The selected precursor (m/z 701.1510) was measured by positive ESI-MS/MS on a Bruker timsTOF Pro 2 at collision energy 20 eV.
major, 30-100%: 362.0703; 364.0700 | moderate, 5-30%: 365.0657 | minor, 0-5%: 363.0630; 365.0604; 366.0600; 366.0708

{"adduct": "[2M+Na]+", "formula": "C15H18ClN3O2S", "precursor_ion": "C30H36Cl2N6NaO4S2+"}
